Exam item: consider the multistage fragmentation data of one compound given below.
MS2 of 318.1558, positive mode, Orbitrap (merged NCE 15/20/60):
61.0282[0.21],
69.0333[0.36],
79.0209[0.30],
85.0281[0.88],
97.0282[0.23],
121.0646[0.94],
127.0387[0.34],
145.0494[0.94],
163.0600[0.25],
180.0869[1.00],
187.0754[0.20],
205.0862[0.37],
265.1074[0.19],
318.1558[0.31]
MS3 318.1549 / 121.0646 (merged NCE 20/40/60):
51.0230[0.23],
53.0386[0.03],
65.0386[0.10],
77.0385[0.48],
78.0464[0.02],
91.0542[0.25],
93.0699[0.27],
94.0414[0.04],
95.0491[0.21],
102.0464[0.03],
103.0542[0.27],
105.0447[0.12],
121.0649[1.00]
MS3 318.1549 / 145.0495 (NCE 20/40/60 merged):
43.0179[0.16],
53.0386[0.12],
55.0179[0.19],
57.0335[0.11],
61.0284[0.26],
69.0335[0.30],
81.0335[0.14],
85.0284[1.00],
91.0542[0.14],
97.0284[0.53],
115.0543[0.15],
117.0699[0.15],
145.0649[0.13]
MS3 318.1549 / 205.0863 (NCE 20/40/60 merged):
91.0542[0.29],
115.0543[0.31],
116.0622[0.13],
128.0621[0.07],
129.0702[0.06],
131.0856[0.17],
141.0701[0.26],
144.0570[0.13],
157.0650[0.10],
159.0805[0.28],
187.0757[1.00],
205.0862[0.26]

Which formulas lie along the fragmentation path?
C14H24NO7+, minus C6H15NO6 gives C8H9O+
C14H24NO7+, minus C8H15NO3 gives C6H9O4+
C14H24NO7+, minus C2H11NO4 gives C12H13O3+
- What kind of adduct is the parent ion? [M+NH4]+
- Neutral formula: C14H20O7
- Tentative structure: OCCc1ccc(OC2OC(CO)C(O)C(O)C2O)cc1
- Record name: Icariside D2
